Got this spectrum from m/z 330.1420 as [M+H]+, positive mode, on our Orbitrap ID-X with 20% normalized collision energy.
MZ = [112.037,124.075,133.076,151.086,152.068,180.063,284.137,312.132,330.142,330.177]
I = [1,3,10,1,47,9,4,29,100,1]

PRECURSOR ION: C15H19F3N3O2+
FRAGMENTS: 312.132 C15H17F3N3O+; 152.068 C6H9F3N+; 133.076 C8H9N2+
NEUTRAL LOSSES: H2O (water) to 312.132
FORMULA: C15H18F3N3O2
GROUPS: amide; lactam; pyridine; trifluoromethyl
SMILES: CCc1ccnc(C(=O)NC2CCCN(CC(F)(F)F)C2=O)c1
